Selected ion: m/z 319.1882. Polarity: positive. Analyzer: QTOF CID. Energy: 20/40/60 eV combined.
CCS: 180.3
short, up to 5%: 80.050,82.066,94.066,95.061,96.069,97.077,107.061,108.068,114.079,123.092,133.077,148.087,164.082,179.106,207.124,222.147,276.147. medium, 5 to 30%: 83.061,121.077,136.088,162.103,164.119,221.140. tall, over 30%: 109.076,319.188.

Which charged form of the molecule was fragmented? [M+H]+
Anyone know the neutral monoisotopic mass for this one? 318.1804
What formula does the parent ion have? C15H23N6O2+
Assign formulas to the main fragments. 162.103 C9H12N3+; 121.077 C7H9N2+; 109.076 C6H9N2+
Assignment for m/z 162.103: C9H12N3+
Proposed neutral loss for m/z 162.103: C6H11N3O2
Based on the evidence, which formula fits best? C15H22N6O2
Total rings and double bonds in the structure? 8
Functional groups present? amide, tertiary amine, pyrrolidine, imidazole, pyrazole
Structure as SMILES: CN1CC(NC(=O)COc2cnn(C)c2)C(c2cncn2C)C1
State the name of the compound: 2-[(1-methyl-1H-pyrazol-4-yl)oxy]-N-[(3S,4R)-1-methyl-4-(1-methyl-1H-imidazol-5-yl)pyrrolidin-3-yl]acetamide
